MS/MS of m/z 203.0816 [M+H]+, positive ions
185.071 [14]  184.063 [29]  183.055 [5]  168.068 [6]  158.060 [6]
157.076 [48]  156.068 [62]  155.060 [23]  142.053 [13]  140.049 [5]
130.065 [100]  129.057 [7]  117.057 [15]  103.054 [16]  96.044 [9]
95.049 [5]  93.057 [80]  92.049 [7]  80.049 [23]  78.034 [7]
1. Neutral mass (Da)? 202.0742
2. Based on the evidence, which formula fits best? C11H10N2O2
3. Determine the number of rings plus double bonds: 8
4. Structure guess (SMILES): O=C(O)c1cccn1Cc1ccncc1
5. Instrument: Orbitrap ID-X
6. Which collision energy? NCE 60%
